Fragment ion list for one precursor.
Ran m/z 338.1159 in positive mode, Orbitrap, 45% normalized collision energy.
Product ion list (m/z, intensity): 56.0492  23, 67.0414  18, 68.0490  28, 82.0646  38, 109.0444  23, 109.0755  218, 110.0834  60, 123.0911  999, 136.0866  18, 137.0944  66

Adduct [M+H]+ -> M = 338.1159 - 1.0073 = 337.1086 Da
Accurate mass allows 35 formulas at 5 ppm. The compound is C15H19N3O4S (-3.0 ppm, 8 rings plus double bonds).
So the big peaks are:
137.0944 C7H11N3+, loss of C8H9O4S
123.0911 C7H11N2+, loss of C8H9NO4S
110.0834 C6H10N2+, loss of C9H10NO4S
109.0755 C6H9N2+, loss of C9H11NO4S
Possible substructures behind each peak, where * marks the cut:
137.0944 *NCCc1cc(C)n(C)n1
123.0911 *CCc1cc(C)n(C)n1
110.0834 *Cc1cc(C)n(C)n1
109.0755 *Cc1cc(C)n(C)n1
Hence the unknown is c1cc(C(=O)OC)ccc1S(=O)(=O)NCCc1cc(C)n(C)n1, corresponding to C15H19N3O4S.
